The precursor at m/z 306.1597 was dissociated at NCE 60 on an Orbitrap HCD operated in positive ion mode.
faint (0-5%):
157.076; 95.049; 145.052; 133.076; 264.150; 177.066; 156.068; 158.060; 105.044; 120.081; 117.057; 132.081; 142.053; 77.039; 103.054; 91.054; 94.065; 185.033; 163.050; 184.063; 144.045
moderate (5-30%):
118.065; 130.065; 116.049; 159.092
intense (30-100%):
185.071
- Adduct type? [M+H]+
- Predicted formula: C19H19N3O
- Can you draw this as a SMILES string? c1cccc(-n2ncc(C(=O)Nc3ccccc3CC)c2C)c1
